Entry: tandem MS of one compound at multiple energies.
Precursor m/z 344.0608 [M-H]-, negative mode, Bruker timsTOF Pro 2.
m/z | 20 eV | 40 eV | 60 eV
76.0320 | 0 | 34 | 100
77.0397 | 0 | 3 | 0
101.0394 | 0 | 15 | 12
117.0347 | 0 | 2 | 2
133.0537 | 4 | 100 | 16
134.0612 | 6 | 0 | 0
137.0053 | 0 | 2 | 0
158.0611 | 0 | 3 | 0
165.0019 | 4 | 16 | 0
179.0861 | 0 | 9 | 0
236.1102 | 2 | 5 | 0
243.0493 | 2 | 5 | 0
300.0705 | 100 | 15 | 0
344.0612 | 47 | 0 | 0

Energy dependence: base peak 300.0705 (C16H14NO3S-) at low CE -> 76.0320 (C6H4-) at high CE.
formula: C17H15NO5S
smiles: C1(N(C)C(=O)c2ccc(C(=O)O)cc2)CS(=O)(=O)c2ccccc21
